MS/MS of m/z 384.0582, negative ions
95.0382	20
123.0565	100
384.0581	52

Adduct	[M-H]-
Neutral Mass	385.0652
Candidate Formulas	C13H15ClF3N3O5 (+0.6 ppm), C19H16ClN3O2S (+0.8 ppm), C13H14F3NO9 (+8.9 ppm); 176 CHNOPSFCl formulas within 10 ppm
Formula	C19H16ClN3O2S
Fragments	123.0565 C6H7N2O-
Smiles	Cc1ccc(=O)n(CC(=O)Nc2ccc(Sc3ccccc3Cl)cc2)n1
Instrument	Bruker timsTOF Pro 2
Collision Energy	20 eV
Ccs	199.6
